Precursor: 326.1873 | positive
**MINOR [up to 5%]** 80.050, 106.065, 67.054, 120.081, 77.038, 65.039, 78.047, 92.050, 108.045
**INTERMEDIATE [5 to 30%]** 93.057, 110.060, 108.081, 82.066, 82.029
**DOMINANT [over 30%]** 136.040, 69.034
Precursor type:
[M+H]+
Exact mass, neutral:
325.1790
Elemental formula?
C19H23N3O2
Main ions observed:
136.040 C7H6NO2+, 93.057 C6H7N+, 69.034 C4H5O+
Which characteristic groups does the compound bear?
amide; aniline nitrogen; benzene ring; piperidine
Molecule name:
1-(5-cyclopropyl-1,2-oxazole-3-carbonyl)-N-methyl-N-phenylpiperidin-4-amine
Any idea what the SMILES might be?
CN(c1ccccc1)C1CCN(C(=O)c2cc(C3CC3)on2)CC1
Instrument:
Bruker timsTOF Pro 2
CE:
60 eV
CCS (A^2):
177.8
